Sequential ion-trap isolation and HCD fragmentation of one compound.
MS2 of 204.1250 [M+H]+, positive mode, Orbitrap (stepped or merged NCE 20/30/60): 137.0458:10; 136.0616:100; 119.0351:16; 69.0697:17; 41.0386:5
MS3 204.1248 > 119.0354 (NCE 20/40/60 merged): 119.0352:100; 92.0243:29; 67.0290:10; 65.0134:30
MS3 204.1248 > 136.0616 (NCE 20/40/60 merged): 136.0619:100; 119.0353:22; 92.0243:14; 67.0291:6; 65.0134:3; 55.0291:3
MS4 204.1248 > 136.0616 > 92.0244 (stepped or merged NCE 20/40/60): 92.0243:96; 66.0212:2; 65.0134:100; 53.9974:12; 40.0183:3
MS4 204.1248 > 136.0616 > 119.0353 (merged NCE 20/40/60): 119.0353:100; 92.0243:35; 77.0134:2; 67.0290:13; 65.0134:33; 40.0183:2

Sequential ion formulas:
C10H14N5+ -(C5H11N)-> C5H3N4+
C10H14N5+ -(C5H8)-> C5H6N5+ -(CH4N2)-> C4H2N3+
C10H14N5+ -(C5H8)-> C5H6N5+ -(H3N)-> C5H3N4+
- Assigned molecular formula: C10H13N5
- NP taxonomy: Alkaloids > Pseudoalkaloids
- Proposed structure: CC(C)=CCn1cnc(N)c2ncnc1-2
- Name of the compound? Triacanthine
- Has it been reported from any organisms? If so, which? Sphaerophysa salsula, Gleditsia triacanthos, among others
